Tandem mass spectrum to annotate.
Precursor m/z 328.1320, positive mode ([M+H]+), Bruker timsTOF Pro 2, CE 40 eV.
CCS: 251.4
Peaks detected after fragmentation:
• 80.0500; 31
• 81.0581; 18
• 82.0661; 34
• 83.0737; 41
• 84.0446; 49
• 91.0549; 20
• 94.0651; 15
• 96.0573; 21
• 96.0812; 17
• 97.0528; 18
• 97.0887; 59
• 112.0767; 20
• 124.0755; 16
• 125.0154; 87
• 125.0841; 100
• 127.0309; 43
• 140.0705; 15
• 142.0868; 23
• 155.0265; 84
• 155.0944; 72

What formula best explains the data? C16H22ClNO4. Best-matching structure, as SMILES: c1(C)cc(OCC(=O)N2CC(OC)CC2COC)ccc1Cl.
